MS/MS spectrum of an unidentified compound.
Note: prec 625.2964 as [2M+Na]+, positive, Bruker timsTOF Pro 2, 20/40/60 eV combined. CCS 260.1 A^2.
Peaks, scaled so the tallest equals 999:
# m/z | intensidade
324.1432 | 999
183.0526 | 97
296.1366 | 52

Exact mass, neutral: 301.1539. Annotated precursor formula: C30H38N10NaO4+. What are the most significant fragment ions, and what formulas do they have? 324.1432 C15H19N5NaO2+. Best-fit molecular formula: C15H19N5O2. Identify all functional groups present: amide, pyridine. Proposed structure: CC1CCOCCN1C(=O)c1cn(Cc2ccccn2)nn1.
